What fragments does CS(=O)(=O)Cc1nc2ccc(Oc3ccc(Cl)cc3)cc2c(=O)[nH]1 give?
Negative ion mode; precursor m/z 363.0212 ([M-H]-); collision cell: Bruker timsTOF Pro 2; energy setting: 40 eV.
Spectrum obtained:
173.036 ... 17.9 C9H5N2O2-
174.044 ... 32.9 C9H6N2O2-
188.059 ... 2.9
242.038 ... 3.3
284.037 ... 51.8
285.044 ... 100.0 C15H10ClN2O2-
297.044 ... 2.6
299.060 ... 2.1
363.021 ... 4.3 C16H12ClN2O4S-
CCS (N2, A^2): 188.1
